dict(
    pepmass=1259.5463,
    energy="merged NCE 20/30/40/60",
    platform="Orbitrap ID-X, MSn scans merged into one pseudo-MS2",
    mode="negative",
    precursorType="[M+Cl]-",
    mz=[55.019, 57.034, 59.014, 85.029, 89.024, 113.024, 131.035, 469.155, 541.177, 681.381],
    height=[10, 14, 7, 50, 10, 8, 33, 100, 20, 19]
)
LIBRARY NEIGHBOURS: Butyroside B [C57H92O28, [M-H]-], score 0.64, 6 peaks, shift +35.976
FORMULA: C57H92O28
PRECURSOR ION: C57H92ClO28-
FRAGMENTS: 541.177 C21H33O16-; 469.155 C18H29O14-; 131.035 C5H7O4-; 85.029 C4H5O2-; 57.034 C3H5O-
CLASS: Terpene glycosides
NP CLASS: Terpenoids / Triterpenoids
NAME: Platycodin D
SMILES: CC1OC(OC2C(OC(=O)C34CCC(C)(C)CC3C3=CCC5C6(C)CC(O)C(OC7OC(CO)C(O)C(O)C7O)C(CO)(CO)C6CCC5(C)C3(C)CC4O)OCC(O)C2O)C(O)C(O)C1OC1OCC(O)C(OC2OCC(O)(CO)C2O)C1O
REPORTED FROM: Platycodon grandiflorus
